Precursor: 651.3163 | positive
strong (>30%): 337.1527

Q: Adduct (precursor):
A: [2M+Na]+
Q: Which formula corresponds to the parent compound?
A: C18H22N2O3
Q: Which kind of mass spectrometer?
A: Bruker timsTOF Pro 2
Q: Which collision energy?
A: 20 eV
Q: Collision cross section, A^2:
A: 247.7
